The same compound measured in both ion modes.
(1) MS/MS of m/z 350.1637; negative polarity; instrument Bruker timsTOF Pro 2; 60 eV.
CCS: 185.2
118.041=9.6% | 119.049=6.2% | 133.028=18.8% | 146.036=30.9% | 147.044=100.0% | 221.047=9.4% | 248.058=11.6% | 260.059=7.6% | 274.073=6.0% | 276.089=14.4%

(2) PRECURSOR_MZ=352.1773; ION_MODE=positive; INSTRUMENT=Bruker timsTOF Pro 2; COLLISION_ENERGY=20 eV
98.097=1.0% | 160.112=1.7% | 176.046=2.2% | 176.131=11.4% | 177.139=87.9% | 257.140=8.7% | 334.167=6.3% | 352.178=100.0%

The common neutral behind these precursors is 351.1710 from 350.1637 as [M-H]-; 351.1700 from 352.1773 as [M+H]+.
1. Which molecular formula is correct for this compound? C19H21N5O2
2. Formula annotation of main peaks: from the [M+H]+ precursor, 334.167 C19H20N5O+, 257.140 C14H17N4O+, 177.139 C11H17N2+, 176.131 C11H16N2+
3. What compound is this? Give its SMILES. Cn1ncc2c(O)c(C(=O)N3CCCCCC3c3ccncc3)cnc21
